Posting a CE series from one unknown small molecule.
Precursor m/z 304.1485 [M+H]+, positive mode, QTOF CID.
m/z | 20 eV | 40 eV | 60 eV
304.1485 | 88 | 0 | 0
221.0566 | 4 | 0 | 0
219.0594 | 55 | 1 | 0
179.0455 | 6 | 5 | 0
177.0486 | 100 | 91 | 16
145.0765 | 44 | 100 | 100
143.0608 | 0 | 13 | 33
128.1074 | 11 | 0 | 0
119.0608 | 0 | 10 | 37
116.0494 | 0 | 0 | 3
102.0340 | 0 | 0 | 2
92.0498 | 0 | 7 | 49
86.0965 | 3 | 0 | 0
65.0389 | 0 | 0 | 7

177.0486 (C9H9N2S+) is most intense at low collision energy but is overtaken by 145.0765 (C9H9N2+) at high collision energy.
Note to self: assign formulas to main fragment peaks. 219.0594 C11H11N2OS+; 177.0486 C9H9N2S+; 145.0765 C9H9N2+; 143.0608 C9H7N2+; 128.1074 C7H14NO+; 119.0608 C7H7N2+; 92.0498 C6H6N+
Based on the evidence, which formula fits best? C16H21N3OS
Annotation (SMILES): CC(SCC(=O)NC1CCCC1)c1nc2ccccc2[nH]1
